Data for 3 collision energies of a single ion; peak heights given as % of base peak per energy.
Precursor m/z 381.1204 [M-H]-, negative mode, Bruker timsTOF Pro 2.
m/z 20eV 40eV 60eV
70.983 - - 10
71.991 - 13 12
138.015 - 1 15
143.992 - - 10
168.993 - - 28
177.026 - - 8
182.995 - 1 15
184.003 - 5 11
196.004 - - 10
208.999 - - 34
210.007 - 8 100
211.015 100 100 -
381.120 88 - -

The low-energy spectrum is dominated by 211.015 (C9H5F2N2S-), the high-energy spectrum by 210.007 (C9H4F2N2S-).
FRAGMENTS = 211.015 C9H5F2N2S-; 210.007 C9H4F2N2S-; 208.999 C9H3F2N2S-; 196.004 C9H4F2NS-
FORMULA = C17H20F2N4O2S
SMILES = CC(C)NC(=O)CN(C)CC(=O)Nc1nc(-c2ccc(F)c(F)c2)cs1
NAME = 2-[({[4-(3,4-difluorophenyl)-1,3-thiazol-2-yl]carbamoyl}methyl)(methyl)amino]-N-(propan-2-yl)acetamide
